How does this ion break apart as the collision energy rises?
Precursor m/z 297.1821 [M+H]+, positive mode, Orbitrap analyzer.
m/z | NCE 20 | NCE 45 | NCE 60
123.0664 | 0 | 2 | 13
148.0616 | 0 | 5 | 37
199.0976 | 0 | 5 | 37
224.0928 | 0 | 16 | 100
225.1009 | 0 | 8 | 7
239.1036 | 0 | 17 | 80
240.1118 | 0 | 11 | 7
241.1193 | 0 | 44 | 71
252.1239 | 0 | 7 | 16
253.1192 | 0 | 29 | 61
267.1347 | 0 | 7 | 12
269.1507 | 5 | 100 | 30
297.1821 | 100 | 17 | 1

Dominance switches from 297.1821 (C16H21N6+) to 224.0928 (C12H10N5+) across the collision energy range.
1. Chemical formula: C16H20N6
2. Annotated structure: CCN(CC)c1nc(Nc2ccccc2)c2cnn(C)c2n1
